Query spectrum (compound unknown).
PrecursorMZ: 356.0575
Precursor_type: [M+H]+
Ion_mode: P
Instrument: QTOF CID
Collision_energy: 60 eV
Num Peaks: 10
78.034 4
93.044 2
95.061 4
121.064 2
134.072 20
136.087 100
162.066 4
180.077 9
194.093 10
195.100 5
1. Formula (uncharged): C15H15Cl2N3O3
2. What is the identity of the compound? methyl 3-[(2,4-dichlorophenoxy)methyl]-5H,6H,7H,8H-[1,2,4]triazolo[4,3-a]pyridine-7-carboxylate
3. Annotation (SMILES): COC(=O)C1CCn2c(COc3ccc(Cl)cc3Cl)nnc2C1
